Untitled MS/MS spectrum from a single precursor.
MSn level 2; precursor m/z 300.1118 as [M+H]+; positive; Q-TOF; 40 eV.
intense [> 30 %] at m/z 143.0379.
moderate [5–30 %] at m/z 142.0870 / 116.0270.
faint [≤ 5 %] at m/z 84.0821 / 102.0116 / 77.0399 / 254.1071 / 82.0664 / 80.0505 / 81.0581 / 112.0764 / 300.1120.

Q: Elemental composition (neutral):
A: C13H18ClN3O3
Q: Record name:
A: 1-[2-(4-chloro-3,5-dimethyl-1H-pyrazol-1-yl)acetyl]-3-methylpyrrolidine-3-carboxylic acid
Q: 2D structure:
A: Cc1nn(CC(=O)N2CCC(C)(C(=O)O)C2)c(C)c1Cl
